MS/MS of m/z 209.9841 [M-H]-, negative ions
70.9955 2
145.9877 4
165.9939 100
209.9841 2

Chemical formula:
C6H4F3NO2S
Report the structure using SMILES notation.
O=C(O)Cc1nc(C(F)(F)F)cs1
Instrument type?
Orbitrap ID-X
Which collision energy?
NCE 20
